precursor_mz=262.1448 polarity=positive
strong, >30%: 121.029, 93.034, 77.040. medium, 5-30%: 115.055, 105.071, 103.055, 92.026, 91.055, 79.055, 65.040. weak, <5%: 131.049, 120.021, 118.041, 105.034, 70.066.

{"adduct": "[M+H]+", "formula": "C15H19NO3", "fragments": "121.029 C7H5O2+; 93.034 C6H5O+; 77.040 C6H5+", "diagnostic_ions": "105.034 = benzoyl; 77.040 = phenyl", "smiles": "C=CCOc1ccccc1C(=O)N1CC(COC)C1", "instrument": "Bruker timsTOF Pro 2", "collision_energy": "60 eV", "ccs": "158.7"}
